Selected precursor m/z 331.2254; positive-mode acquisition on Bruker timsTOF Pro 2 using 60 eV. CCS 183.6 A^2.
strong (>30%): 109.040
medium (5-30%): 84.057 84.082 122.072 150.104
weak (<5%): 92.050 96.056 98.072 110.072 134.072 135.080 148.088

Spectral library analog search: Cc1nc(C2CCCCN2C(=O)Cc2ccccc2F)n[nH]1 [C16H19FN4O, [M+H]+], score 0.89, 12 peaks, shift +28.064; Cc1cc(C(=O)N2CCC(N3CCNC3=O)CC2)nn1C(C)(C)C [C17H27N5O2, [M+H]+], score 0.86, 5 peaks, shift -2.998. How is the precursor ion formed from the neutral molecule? [M+H]+. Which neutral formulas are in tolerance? C17H26N6O (+4.0 ppm), C17H34N2S2 (+5.4 ppm), C18H31FO4 (-7.6 ppm); 16 CHNOPSFCl formulas within 10 ppm. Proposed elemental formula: C17H26N6O. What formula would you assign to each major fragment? 150.104 C8H12N3+; 134.072 C7H8N3+; 122.072 C6H8N3+; 109.040 C5H5N2O+; 96.056 C4H6N3+; 84.082 C5H10N+; 84.057 C3H6N3+. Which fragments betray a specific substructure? 84.082 = tetrahydropyridinium (piperidine type). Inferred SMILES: Cc1nc(C2CCCCN2C(=O)c2cc(C)n(C(C)(C)C)n2)n[nH]1. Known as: 1-(1-tert-butyl-5-methyl-1H-pyrazole-3-carbonyl)-2-(5-methyl-1H-1,2,4-triazol-3-yl)piperidine.
